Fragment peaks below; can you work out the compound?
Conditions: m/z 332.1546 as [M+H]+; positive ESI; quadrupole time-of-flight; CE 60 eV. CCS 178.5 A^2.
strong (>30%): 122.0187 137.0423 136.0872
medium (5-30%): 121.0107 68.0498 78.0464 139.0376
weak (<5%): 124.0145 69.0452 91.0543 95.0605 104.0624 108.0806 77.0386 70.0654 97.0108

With [M+H]+ as the ion type, we get M = 332.1546 - 1.0073 = 331.1473.
42 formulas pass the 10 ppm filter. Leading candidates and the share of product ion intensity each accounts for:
C16H21N5OS +1.9 ppm, 97%
C13H19F2N5O3 +5.2 ppm, 100%
C12H21N5O6 -5.6 ppm, 100%
The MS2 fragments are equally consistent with C16H21N5OS and with C12H21N5O6; C16H21N5OS is the formula (+1.9 ppm, RDBE 9).
Taking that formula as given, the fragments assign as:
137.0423 C8H9S+, loss of C8H13N5O
136.0872 C7H10N3+, loss of C9H12N2OS
122.0187 C7H6S+, loss of C9H16N5O
121.0107 C7H5S+, loss of C9H17N5O
78.0464 C6H6+, loss of C10H16N5OS
69.0452 C3H5N2+, loss of C13H17N3OS
68.0498 C4H6N+, loss of C12H16N4OS
For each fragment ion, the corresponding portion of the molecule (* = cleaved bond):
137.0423 *Cc1ccc(SC)cc1
136.0872 *C1CCCn2nc(C)nc21
122.0187 *c1ccc(SC)cc1
121.0107 *c1ccc(SC)cc1
What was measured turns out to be CSc1ccc(CNC(=O)NC2CCCn3nc(C)nc32)cc1, i.e. C16H21N5OS.
